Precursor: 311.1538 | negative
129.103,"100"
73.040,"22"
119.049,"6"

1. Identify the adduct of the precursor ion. [M-H]-
2. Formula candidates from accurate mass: C12H26FN2O4P (-1.1 ppm), C14H24N4O2S (-2.9 ppm), C9H22ClFN8O (+6.9 ppm); 31 CHNOPSFCl formulas within 10 ppm
3. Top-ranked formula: C14H24N4O2S
4. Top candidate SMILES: CCC(NC(=O)NCC(=O)NCC(C)C)c1nc(C)cs1
5. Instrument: Bruker timsTOF Pro 2
6. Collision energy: 60 eV
7. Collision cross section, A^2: 177.7
